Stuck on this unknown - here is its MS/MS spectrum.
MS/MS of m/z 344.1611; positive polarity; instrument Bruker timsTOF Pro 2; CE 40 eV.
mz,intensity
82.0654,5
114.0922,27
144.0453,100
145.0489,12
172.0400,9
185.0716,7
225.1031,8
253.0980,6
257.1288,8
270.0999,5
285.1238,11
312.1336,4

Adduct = [M+H]+
Formula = C18H21N3O4
Smiles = CNC(=O)C1(COC)CCCN1C(=O)c1cc(=O)c2ccccc2[nH]1
